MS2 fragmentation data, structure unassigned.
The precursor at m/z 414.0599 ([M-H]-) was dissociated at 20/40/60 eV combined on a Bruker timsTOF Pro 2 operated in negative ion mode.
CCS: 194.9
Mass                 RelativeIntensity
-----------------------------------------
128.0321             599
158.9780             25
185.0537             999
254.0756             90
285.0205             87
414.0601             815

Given [M-H]-, one obtains M = 414.0599 + 1.0073 = 415.0672 Da.
241 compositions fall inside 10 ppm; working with C18H17Cl2F2N3O2 (+1.4 ppm; RDBE 10).
Assigned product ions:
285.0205 C12H11Cl2N2O2-, loss of C6H5F2N
128.0321 C6H4F2N-, loss of C12H12Cl2N2O2
Assign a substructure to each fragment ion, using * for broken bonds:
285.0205 *C(=O)CNC(=O)CN(C)Cc1ccc(Cl)c(Cl)c1
128.0321 *Nc1ccc(F)c(F)c1
It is 2-{[(3,4-dichlorophenyl)methyl](methyl)amino}-N-{[(3,4-difluorophenyl)carbamoyl]methyl}acetamide, C18H17Cl2F2N3O2; SMILES string CN(CC(=O)NCC(=O)Nc1ccc(F)c(F)c1)Cc1ccc(Cl)c(Cl)c1.
